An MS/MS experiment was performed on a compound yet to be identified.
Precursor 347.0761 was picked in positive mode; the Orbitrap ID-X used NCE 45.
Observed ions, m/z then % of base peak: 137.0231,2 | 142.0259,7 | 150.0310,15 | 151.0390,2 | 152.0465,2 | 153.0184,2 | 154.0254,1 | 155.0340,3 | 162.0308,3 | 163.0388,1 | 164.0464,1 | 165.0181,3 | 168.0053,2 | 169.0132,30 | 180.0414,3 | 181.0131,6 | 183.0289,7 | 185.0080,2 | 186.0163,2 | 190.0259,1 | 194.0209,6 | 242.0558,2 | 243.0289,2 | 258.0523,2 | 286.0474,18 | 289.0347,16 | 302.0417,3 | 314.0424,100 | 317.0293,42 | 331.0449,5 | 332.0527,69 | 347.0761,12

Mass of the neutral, [M+H]+ basis: 347.0761 - 1.0073 = 346.0688 Da
The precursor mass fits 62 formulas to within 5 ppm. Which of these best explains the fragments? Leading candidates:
C17H14O8 -0.1 ppm, 99%
C15H16F2O5S +0.5 ppm, 98%
C12H11N8O3P -1.0 ppm, 95%
C8H16F2N6O3S2 -1.5 ppm, 99%
C10H14N6O6S -2.1 ppm, 99%
Tied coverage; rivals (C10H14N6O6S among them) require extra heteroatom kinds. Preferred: C17H14O8, -0.1 ppm, RDBE 11.
Fragment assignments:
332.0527 C16H12O8+, loss of a methyl radical (CH3)
331.0449 C16H11O8+, loss of CH4
317.0293 C15H9O8+, loss of C2H6
314.0424 C16H10O7+, loss of CH5O
302.0417 C15H10O7+, loss of C2H5O
289.0347 C14H9O7+, loss of C3H6O
286.0474 C15H10O6+, loss of C2H5O2
194.0209 C9H6O5+, loss of C8H9O3
150.0310 C8H6O3+, loss of C9H9O5
Bond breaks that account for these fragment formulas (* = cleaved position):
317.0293 *Oc1c(O)ccc(O)c1-c1cc(=O)c2c(O)cc(O)c(O*)c2o1
286.0474 *c1c(O)ccc(O)c1-c1cc(=O)c2c(O)cc(O)c(*)c2o1
194.0209 *Oc1c(O)cc(O)c2c(=O)cc(*)oc12
The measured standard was Ganhuangenin (C17H14O8), SMILES o1c(-c2c(O)ccc(O)c2OC)cc(=O)c2c(O)cc(O)c(OC)c12.
Structural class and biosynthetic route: Shikimates and Phenylpropanoids / Flavonoids / Flavones
